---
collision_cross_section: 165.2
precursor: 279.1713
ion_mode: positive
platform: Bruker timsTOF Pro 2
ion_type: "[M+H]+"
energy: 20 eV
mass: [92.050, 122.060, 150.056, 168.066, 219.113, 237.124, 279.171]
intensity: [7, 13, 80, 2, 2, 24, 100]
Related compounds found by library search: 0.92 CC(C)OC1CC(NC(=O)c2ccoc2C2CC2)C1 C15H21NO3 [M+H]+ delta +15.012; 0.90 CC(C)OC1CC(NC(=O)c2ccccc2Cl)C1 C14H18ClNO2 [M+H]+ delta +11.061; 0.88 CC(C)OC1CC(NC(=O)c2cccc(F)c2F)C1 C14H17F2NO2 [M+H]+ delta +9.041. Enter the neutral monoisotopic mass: 278.1630. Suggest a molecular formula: C15H22N2O3. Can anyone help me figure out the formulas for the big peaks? 237.124 C12H17N2O3+, 150.056 C8H8NO2+, 122.060 C7H8NO+, 92.050 C6H6N+. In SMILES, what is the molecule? COc1cc(C)cnc1C(=O)N1CCC(OC(C)C)C1.
